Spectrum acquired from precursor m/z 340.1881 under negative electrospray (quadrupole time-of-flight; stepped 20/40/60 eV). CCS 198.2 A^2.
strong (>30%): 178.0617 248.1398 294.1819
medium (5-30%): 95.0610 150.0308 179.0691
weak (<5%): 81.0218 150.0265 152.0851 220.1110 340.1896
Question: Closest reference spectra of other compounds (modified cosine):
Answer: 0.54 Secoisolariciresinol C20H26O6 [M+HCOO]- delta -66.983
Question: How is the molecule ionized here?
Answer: [M+HCOO]-
Question: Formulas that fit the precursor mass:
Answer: C15H25N3O3 (+1.0 ppm), C15H28ClF2N (+7.0 ppm), C15H25F4N (-8.2 ppm); 13 CHNOPSFCl formulas within 10 ppm
Question: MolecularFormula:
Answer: C15H25N3O3
Question: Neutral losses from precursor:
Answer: CH2O2 (formic acid from the adduct) to 294.1819
Question: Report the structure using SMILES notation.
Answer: CCOC1CC(O)(CNC(=O)c2cnn(CC)c2)C1(C)C
